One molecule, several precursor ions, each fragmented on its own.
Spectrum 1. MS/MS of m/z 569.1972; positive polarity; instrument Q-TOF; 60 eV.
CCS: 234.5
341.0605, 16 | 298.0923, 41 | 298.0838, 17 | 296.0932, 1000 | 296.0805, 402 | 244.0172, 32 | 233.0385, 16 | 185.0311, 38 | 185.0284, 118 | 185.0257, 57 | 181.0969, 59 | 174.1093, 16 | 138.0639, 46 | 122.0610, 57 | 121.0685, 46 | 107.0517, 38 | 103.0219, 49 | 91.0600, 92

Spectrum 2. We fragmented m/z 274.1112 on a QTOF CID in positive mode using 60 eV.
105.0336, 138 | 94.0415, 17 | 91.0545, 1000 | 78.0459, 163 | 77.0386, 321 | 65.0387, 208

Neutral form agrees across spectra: 273.1040 from 569.1972 as [2M+Na]+; 273.1039 from 274.1112 as [M+H]+.
Formula	C12H19NO4S
Fragments	from the [2M+Na]+ precursor, 296.0932 C12H19NNaO4S+, 185.0257 C8H9O3S+
Smiles	CCC(CO)NS(=O)(=O)c1cc(C)ccc1OC
